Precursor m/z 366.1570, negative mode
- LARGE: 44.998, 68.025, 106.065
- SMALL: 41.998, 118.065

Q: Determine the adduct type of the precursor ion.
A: [M+HCOO]-
Q: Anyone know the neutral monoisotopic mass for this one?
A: 321.1590
Q: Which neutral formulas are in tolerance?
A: C18H19N5O (-0.5 ppm), C12H24ClF4N3 (-2.2 ppm), C7H22ClF2N9O (-5.0 ppm); 13 CHNOPSFCl formulas within 5 ppm
Q: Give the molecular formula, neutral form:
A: C18H19N5O
Q: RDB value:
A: 12
Q: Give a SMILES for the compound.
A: Cc1cccc(NC(=O)NC(Cn2nccn2)c2ccccc2)c1
Q: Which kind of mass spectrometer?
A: Orbitrap ID-X
Q: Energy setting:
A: NCE 60%
